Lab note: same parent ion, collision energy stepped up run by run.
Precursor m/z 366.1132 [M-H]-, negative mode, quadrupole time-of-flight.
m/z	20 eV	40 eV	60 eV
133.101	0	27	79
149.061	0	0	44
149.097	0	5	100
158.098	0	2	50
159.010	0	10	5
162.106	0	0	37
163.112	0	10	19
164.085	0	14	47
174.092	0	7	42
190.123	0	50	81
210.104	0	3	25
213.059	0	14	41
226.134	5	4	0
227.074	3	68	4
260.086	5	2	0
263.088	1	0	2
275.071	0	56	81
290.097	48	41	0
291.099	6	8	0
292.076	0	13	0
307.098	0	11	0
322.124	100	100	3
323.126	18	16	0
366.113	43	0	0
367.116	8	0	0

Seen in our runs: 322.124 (C15H20N3O3S-) tops the low-energy scan, 149.097 (C10H13O-) tops the high-energy scan.
Question: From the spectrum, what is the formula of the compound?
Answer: C16H21N3O5S
Question: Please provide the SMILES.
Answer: COc1ccc(C(C)(C)C)cc1S(=O)(=O)Nc1cnn(C)c1C(=O)O
